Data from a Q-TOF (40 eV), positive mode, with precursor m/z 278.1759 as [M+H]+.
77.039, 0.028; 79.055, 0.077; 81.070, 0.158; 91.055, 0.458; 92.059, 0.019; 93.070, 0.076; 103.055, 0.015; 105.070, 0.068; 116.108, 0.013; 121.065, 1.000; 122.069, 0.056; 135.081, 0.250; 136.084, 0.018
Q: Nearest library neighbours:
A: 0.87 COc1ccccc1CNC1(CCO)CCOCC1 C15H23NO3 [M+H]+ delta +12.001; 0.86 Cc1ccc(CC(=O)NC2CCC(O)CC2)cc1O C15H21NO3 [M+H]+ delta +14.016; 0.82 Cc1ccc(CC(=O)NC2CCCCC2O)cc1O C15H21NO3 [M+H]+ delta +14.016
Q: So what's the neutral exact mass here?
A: 277.1678
Q: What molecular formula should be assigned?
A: C16H23NO3
Q: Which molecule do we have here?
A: N-(4-hydroxycyclohexyl)-3-(2-methoxyphenyl)propanamide
Q: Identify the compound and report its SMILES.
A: C1CC(O)CCC1NC(=O)CCc1ccccc1OC
